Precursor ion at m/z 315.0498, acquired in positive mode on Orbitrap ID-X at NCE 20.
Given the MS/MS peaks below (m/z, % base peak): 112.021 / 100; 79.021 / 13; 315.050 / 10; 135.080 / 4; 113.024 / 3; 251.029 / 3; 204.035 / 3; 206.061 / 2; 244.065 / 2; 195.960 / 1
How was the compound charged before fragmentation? [M]+
Molecular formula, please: C15H13N3OS2
Which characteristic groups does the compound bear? amide; thiol; benzene ring; pyridine; thiazole
Proposed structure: O=C(NCCc1nccs1)c1cnc2c(S)cccc2c1
